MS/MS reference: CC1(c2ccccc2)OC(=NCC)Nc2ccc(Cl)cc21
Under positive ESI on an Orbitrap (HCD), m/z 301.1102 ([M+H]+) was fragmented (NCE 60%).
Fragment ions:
Minor (below 5%): 238.0418 [C15H9ClN+]	230.0733 [C14H13ClN+]	203.0729	134.0599 [C8H8NO+]	125.0151 [C7H6Cl+]	118.0650 [C8H8N+]	79.0541 [C6H7+]	72.0443 [C3H6NO+]	46.0652 [C2H8N+]. Moderate (5-30%): 195.1043 [C14H13N+]	194.0965 [C14H12N+]	180.0810 [C13H10N+]	128.0261 [C6H7ClN+]	44.0131 [CH2NO+]. Major (above 30% of base peak): 152.0261 [C8H7ClN+]	117.0572 [C8H7N+]	103.0541 [C8H7+].
